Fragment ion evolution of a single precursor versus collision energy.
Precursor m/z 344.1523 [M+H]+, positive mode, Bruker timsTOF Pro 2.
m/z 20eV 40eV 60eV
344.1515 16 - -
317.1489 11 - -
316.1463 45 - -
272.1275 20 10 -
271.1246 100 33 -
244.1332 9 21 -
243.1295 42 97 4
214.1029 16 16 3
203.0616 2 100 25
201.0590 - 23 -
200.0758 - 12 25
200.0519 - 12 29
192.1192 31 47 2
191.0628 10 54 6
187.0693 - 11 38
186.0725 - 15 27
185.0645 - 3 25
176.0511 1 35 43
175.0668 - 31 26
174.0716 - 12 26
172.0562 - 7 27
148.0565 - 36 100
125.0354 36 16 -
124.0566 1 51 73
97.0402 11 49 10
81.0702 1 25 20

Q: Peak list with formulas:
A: 201.0590 C10H6FN4+; 192.1192 C12H15FN+; 186.0725 C12H9FN+; 185.0645 C12H8FN+; 176.0511 C10H7FNO+; 174.0716 C11H9FN+; 172.0562 C11H7FN+; 148.0565 C9H7FN+
Q: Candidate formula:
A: C17H18FN5O2
Q: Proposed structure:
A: NC(=O)Cn1cc(C(=O)N2CC3(CCCC3)c3c(F)cccc32)nn1
